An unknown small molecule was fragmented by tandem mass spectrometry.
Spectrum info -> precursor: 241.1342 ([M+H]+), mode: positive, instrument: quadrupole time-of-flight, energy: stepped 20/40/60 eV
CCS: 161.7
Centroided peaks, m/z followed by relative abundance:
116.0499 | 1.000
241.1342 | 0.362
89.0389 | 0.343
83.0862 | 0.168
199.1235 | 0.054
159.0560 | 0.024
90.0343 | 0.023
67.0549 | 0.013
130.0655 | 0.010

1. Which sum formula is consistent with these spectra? C15H16N2O
2. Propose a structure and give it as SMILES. N#Cc1cccc(CNC(=O)CC2C=CCC2)c1
